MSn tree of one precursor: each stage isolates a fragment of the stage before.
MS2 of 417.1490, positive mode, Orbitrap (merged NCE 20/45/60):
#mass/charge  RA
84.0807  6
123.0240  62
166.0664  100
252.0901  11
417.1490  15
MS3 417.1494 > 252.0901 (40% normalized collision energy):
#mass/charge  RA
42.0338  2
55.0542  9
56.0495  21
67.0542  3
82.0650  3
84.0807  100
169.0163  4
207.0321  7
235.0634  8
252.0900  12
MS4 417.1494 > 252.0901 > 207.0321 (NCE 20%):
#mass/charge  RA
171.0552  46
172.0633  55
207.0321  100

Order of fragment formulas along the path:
C21H23ClFN4O2+ -(C9H8FNO)-> C12H15ClN3O+ -(C2H7N)-> C10H8ClN2O+
ADDUCT: [M+H]+
FORMULA: C21H22ClFN4O2
SMILES: O=C(NCCN1CCC(n2c(=O)[nH]c3cc(Cl)ccc32)CC1)c1ccc(F)cc1
NAME: Halopemide
